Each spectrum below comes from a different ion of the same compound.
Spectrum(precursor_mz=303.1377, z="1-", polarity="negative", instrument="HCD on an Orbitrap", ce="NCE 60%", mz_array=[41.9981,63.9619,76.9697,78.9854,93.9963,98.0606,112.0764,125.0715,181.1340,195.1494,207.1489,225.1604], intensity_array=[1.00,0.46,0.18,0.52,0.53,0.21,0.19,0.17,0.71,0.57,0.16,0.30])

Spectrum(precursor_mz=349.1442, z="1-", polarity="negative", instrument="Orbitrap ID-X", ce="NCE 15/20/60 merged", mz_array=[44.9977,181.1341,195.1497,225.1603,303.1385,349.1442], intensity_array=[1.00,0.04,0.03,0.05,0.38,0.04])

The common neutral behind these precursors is 304.1450 from 303.1377 as [M-H]-; 304.1460 from 349.1442 as [M+HCOO]-.
Q: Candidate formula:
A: C13H24N2O4S
Q: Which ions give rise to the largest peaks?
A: from the [M+HCOO]- precursor, 303.1385 C13H23N2O4S-, 225.1603 C12H21N2O2-, 181.1341 C10H17N2O-
Q: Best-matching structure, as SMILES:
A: CC1CC(C(=O)NC2CCCN(S(C)(=O)=O)C2)CCO1
Q: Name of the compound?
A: N-(1-methanesulfonylpiperidin-3-yl)-2-methyloxane-4-carboxamide
